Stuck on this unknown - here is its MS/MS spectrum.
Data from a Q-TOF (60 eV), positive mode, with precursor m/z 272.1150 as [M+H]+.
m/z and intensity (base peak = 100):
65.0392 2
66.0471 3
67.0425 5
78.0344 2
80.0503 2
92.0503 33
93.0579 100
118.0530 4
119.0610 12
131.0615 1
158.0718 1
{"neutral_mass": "271.1069", "fragments": "93.0579 C6H7N+; 92.0503 C6H6N+", "formula": "C13H13N5O2", "groups": "pyridine; imidazole; pyrimidine", "smiles": "Cn1c(=O)c2c(ncn2Cc2ccncc2)n(C)c1=O"}
